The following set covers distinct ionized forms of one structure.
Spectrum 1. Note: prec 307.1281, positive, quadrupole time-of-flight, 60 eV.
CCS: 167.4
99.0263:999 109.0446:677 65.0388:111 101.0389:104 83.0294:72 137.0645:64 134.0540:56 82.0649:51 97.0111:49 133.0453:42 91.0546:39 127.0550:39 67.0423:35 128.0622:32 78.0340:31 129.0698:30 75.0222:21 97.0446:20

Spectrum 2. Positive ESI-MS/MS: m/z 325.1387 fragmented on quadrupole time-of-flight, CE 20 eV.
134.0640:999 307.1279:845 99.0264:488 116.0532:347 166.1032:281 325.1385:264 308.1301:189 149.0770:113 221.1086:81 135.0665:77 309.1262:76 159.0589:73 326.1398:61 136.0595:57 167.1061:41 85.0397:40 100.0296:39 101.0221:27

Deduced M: 324.1314 from 307.1281 as [M+H-H2O]+; 324.1314 from 325.1387 as [M+H]+.
FORMULA	C16H21FN2O2S
FRAGMENTS	from the [M+H-H2O]+ precursor, 137.0645 C8H8FN+, 109.0446 C7H6F+, 101.0389 C8H5+, 99.0263 C5H7S+, 65.0388 C5H5+
SMILES	O=C(NCC1(O)CCSC1)NCC1(c2ccccc2F)CC1
